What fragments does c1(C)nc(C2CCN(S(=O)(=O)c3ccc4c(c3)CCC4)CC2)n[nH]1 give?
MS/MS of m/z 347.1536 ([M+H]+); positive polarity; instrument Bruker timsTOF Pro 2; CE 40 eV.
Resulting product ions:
mz	int	annotation
82.066	19	C5H8N+
84.056	17	C3H6N3+
110.072	84	C5H8N3+
115.055	25	C9H7+
117.070	100	C9H9+
124.087	16	C6H10N3+
138.090	43
145.077	14
151.098	35	C7H11N4+
165.114	76	C8H13N4+
181.032	10	C9H9O2S+
347.155	20	C17H23N4O2S+
CCS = 184.2
